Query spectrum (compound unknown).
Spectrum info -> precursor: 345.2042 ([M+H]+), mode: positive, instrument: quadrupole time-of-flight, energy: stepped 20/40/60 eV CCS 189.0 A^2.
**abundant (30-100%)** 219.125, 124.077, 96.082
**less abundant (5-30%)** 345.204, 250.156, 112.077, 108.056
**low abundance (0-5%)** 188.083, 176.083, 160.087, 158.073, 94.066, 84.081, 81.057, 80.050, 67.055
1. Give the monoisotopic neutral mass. 344.1961
2. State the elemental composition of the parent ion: C17H25N6O2+
3. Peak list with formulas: 219.125 C11H15N4O+; 124.077 C7H10NO+; 96.082 C6H10N+
4. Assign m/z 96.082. C6H10N+
5. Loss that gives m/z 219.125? C6H10N2O
6. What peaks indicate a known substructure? 84.081 = tetrahydropyridinium (piperidine type)
7. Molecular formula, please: C17H24N6O2
8. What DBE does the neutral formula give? 9
9. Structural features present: amide; tertiary amine; piperidine; pyrimidine
10. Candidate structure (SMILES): c1cnc(NC(=O)C2CCN(Cc3nc(C(C)(C)C)no3)CC2)nc1
